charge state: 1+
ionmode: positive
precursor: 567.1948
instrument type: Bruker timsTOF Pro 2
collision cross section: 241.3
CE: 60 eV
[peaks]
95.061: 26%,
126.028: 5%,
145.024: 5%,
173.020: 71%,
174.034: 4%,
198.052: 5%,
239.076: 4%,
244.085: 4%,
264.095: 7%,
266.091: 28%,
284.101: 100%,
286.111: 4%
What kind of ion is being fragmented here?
[2M+H]+
Suggest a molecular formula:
C13H12F3N3O
Annotated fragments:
264.095 C13H12F2N3O+
What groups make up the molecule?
amide, benzene ring, pyrazole, trifluoromethyl
Canonical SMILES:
c1(C)n[nH]c(C)c1NC(=O)c1cccc(C(F)(F)F)c1
